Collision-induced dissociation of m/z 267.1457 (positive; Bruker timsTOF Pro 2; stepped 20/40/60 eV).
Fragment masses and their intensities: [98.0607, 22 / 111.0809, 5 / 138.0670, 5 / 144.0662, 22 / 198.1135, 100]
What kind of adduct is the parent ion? [M+H]+. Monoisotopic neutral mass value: 266.1379. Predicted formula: C12H18N4O3. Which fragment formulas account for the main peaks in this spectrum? 198.1135 C10H16NO3+; 144.0662 C6H10NO3+; 98.0607 C5H8NO+. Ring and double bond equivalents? 6. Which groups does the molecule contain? carboxylic acid, amide. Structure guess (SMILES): O=C(O)CN(C(=O)CCCn1cncn1)C1CCC1.
